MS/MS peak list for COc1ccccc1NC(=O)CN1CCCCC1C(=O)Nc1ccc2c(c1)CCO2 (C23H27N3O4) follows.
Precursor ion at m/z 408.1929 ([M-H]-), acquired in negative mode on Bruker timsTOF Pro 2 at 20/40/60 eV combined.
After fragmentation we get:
strong (>30%): 107.0383 408.1934 285.1247 122.0614
medium (5-30%): 134.0617 134.0251 273.1246
weak (<5%): 245.1293 257.1314
CCS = 202.4
